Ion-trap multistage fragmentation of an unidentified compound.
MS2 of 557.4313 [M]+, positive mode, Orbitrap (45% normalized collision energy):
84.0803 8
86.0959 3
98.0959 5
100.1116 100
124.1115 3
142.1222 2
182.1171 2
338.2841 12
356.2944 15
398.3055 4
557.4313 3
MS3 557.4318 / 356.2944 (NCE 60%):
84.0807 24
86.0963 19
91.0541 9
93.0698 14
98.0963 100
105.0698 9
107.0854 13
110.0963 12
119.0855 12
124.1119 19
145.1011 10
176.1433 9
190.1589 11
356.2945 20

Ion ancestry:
C34H57N2O4+, minus C10H19NO3 gives C24H38NO+
Formula	C34H57N2O4+
Class	Steroid esters
Smiles	CC(=O)OC1CC2CCC3C(CCC4(C)C3CC([N+]3(C)CCCCC3)C4OC(C)=O)C2(C)CC1N1CCCCC1
Name	Vecuronium
